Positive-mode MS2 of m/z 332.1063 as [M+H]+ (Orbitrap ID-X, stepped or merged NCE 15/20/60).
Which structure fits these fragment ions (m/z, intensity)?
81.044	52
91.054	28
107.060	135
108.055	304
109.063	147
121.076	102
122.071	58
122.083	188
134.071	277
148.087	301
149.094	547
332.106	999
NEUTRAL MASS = 331.0991
FORMULA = C16H17N3O3S
FRAGMENTS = 149.094 C8H11N3+, 148.087 C8H10N3+, 134.071 C7H8N3+, 122.083 C7H10N2+, 108.055 C5H6N3+
DIAGNOSTIC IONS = 91.054 = benzyl/tropylium
SMILES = O=S(=O)(Nc1cnc(CC2CC2)nc1)c1ccc2c(c1)COC2
